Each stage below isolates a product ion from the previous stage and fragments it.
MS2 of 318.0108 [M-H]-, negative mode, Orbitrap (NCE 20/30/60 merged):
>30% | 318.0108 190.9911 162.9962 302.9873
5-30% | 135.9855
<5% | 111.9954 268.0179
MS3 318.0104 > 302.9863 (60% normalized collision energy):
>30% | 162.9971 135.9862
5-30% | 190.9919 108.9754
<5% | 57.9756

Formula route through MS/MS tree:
C14H9ClN3O2S- -(CH3)-> C13H6ClN3O2S-
1. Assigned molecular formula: C14H10ClN3O2S
2. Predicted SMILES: COc1ccc2nc(NC(=O)c3cccnc3Cl)sc2c1
